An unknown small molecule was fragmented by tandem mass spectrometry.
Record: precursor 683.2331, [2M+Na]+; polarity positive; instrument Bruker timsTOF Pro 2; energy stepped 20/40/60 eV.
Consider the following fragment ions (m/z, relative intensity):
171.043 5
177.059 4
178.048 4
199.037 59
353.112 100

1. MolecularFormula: C17H18N2O5
2. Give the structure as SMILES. C(C)(C)c1cc(C(=O)NC(C(=O)O)c2ccc3c(c2)CCO3)no1
